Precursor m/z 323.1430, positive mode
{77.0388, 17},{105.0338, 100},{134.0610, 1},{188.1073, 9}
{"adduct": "[M+H]+", "candidate_formulas": "C13H23FN2O4S (-1.7 ppm), C16H22N2O3S (+1.9 ppm), C14H24F2N2S2 (+2.6 ppm), C14H27O4PS (-3.2 ppm); 44 CHNOPSFCl formulas within 10 ppm", "formula": "C16H22N2O3S", "fragments": "188.1073 C12H14NO+; 105.0338 C7H5O+; 77.0388 C6H5+", "diagnostic_ions": "105.0338 = benzoyl, 77.0388 = phenyl", "smiles": "O=C(c1ccccc1)N1CCCC(S(=O)(=O)N2CCCC2)C1", "instrument": "Bruker timsTOF Pro 2", "collision_energy": "40 eV", "ccs": "169.9"}
